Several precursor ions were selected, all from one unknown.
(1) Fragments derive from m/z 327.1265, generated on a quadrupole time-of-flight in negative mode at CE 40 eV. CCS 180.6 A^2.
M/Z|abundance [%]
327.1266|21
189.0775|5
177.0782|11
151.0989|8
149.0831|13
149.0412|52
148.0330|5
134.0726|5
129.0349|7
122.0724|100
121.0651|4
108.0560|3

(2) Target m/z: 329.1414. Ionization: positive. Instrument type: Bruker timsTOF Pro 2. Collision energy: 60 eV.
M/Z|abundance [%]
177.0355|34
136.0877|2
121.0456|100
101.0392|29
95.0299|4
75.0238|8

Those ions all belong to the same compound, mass 328.1338 from 327.1265 as [M-H]-; 328.1341 from 329.1414 as [M+H]+.
Q: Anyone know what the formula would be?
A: C17H17FN4O2
Q: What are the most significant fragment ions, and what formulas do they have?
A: from the [M-H]- precursor, 177.0782 C8H9N4O-, 151.0989 C7H11N4-, 149.0831 C7H9N4-, 149.0412 C9H6FO-, 122.0724 C6H8N3-
Q: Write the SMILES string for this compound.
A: Cc1nc(C2CCN(C(=O)c3cc4c(C)ccc(F)c4o3)C2)n[nH]1
Q: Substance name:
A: 3-[1-(7-fluoro-4-methyl-1-benzofuran-2-carbonyl)pyrrolidin-3-yl]-5-methyl-1H-1,2,4-triazole
